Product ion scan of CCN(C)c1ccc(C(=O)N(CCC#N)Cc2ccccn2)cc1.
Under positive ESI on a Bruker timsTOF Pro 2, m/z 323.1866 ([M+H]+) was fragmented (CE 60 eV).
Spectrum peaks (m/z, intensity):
- +++ above 30% of base peak: 77.0387; 79.0547; 106.0656; 118.0659; 119.0731; 134.0970; 162.0916
- ++ 5-30%: 91.0553; 103.0544; 104.0492; 105.0577; 105.0721; 115.0539; 132.0815
- + below 5%: 117.0596; 117.0688
Collision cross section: 179.3
